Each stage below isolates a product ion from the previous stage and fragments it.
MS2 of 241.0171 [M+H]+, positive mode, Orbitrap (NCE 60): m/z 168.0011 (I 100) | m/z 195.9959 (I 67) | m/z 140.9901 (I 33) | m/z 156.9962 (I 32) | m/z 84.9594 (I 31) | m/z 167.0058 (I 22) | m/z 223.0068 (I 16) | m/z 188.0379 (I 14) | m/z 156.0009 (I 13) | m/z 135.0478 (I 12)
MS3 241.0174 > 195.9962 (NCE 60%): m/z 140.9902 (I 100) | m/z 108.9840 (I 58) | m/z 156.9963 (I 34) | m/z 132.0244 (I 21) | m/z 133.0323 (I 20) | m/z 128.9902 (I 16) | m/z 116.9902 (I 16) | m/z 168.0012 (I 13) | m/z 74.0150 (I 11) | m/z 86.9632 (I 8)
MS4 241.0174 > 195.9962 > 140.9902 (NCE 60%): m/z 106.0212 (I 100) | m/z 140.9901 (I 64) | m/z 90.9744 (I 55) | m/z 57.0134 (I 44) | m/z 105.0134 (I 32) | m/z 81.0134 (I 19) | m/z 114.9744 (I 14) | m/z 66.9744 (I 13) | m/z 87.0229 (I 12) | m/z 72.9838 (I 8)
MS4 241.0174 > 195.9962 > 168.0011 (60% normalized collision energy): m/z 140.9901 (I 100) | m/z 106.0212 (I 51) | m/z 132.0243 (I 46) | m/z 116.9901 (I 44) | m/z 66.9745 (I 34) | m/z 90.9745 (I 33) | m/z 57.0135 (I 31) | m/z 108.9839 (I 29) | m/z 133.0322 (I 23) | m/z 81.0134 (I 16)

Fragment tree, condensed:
C10H7ClFN2O2+ -(CH3NO)-> C9H4ClFNO+ -(C2HNO)-> C7H3ClF+
C10H7ClFN2O2+ -(CH3NO)-> C9H4ClFNO+ -(CO)-> C8H4ClFN+
{"formula": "C10H6ClFN2O2", "smiles": "O=C(O)c1cn[nH]c1-c1ccc(F)c(Cl)c1"}
